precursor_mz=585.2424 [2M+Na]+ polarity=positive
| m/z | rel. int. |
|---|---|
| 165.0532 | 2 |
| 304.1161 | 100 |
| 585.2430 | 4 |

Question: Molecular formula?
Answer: C14H19NO5
Question: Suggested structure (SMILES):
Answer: O=C(O)C1CC2OCCC2N1C(=O)C1CC2CCC1O2
Question: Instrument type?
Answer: Bruker timsTOF Pro 2
Question: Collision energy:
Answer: stepped 20/40/60 eV
Question: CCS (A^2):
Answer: 228.7
